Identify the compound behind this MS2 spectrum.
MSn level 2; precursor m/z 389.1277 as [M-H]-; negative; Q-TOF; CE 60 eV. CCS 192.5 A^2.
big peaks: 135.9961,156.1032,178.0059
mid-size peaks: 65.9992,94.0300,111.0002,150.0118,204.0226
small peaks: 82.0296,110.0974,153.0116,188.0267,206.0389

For [M-H]- the neutral molecule weighs 389.1277 + 1.0073 = 390.1350.
A 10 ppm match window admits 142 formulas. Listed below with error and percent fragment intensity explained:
C20H23ClN2O4 +0.9 ppm, 100%
C19H23N2O5P +1.3 ppm, 100%
C18H19FN4O5 +2.6 ppm, 100%
Fragment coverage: C20H23ClN2O4 equals C19H23N2O5P. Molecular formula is C20H23ClN2O4 (+0.9 ppm, RDBE 10).
Assign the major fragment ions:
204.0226 C11H7ClNO-, loss of C9H15NO3
178.0059 C9H5ClNO-, loss of C11H17NO3
156.1032 C8H14NO2-, loss of C12H8ClNO2
150.0118 C8H5ClN-, loss of C12H17NO4
111.0002 C6H4Cl-, loss of C14H18N2O4
94.0300 C5H4NO-, loss of C15H18ClNO3
65.9992 C3NO-, loss of C17H22ClNO3
Structural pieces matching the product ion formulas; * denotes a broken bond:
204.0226 *CCc1ncc(-c2ccc(Cl)cc2)o1
178.0059 *c1ncc(-c2ccc(Cl)cc2)o1
156.1032 *N1CCCC(CCC(=O)O)C1
111.0002 *c1ccc(Cl)cc1
Hence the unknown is O=C(O)CCC1CCCN(C(=O)CCc2ncc(-c3ccc(Cl)cc3)o2)C1, corresponding to C20H23ClN2O4.
